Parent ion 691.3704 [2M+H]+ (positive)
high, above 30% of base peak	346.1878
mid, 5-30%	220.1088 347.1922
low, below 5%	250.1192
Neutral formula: C17H23N5O3
Output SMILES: CCc1onc(C)c1NC(=O)C1CC(=O)N(C)C1c1cnn(C)c1C
MS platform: Bruker timsTOF Pro 2
CE: 20 eV
Collision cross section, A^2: 249.0
